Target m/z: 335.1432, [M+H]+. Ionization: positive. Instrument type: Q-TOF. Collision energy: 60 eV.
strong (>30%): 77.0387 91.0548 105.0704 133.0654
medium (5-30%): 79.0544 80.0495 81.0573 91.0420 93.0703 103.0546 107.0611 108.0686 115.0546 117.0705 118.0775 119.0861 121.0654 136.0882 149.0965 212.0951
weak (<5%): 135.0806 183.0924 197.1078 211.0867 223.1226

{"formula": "C17H22N2O3S", "smiles": "c1cnc(NS(=O)(=O)c2cc(C(C)C)c(C)cc2OC)c(C)c1"}
